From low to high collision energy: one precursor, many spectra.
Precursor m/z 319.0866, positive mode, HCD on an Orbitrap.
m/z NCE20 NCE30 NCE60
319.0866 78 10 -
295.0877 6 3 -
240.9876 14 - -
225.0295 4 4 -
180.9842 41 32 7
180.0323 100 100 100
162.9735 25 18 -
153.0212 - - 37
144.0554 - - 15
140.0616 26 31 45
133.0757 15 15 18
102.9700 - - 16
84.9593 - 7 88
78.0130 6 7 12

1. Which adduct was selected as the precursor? [M+H]+
2. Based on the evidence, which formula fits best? C14H12ClFN6
3. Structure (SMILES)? N#Cc1cnc(N2CCN(c3ncc(F)cn3)CC2)c(Cl)c1
